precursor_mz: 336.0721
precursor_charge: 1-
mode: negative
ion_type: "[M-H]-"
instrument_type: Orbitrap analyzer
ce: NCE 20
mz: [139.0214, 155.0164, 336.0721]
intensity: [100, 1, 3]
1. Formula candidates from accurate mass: C10H12N9O3P (-2.1 ppm), C16H19NO3S2 (-3.7 ppm), C12H21ClN3O2PS (+3.9 ppm), C11H14ClF6N3 (+4.0 ppm), C9H11ClF3N9 (+4.7 ppm); 41 CHNOPSFCl formulas within 5 ppm
2. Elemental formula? C16H19NO3S2
3. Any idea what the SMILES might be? CC(=O)c1ccc(CCNS(=O)(=O)Cc2cccc(C)c2)s1
